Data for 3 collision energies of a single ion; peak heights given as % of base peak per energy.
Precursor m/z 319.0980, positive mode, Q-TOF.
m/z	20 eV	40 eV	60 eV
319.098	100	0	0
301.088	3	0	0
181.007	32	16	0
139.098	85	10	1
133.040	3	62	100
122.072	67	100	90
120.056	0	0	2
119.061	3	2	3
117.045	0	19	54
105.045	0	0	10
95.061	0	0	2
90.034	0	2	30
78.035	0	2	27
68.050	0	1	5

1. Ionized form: [M+H]+
2. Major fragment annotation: 181.007 C7H5N2O2S+; 139.098 C6H11N4+; 122.072 C6H8N3+; 117.045 C7H5N2+
3. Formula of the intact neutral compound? C13H14N6O2S
4. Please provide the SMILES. O=S(=O)(NC1CCCn2ncnc21)c1c[nH]c2ncccc12
